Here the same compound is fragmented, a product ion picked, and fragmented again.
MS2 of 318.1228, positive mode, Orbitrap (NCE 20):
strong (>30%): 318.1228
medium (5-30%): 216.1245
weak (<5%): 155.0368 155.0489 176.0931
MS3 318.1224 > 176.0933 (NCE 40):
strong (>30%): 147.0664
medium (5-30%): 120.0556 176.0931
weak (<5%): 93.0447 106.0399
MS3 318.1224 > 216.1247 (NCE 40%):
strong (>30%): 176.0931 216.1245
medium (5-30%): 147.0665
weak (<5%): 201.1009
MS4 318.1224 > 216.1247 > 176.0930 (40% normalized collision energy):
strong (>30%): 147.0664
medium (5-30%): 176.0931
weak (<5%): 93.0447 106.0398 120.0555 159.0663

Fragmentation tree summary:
C14H17ClN7+ -(C6H7ClN2)-> C8H10N5+
C14H17ClN7+ -(C3H3ClN2)-> C11H14N5+ -(C3H4)-> C8H10N5+
Anyone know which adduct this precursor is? [M+H]+
Based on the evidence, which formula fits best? C14H16ClN7
Structure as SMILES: Cc1nc(N2CC(Cn3cc(Cl)cn3)C2)c2cnn(C)c2n1
